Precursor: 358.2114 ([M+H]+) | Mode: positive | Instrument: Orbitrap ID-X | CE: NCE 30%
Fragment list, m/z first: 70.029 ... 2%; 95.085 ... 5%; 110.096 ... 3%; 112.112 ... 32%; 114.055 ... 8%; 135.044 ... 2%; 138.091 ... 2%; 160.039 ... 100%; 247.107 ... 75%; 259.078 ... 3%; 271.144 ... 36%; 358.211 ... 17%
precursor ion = C20H28N3O3+
formula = C20H27N3O3
groups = amide; urea; benzene ring; morpholine; pyrrolidine
smiles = Cc1cc(C(=O)N2CCOCC2)ccc1NC(=O)N1CCC(C2CC2)C1
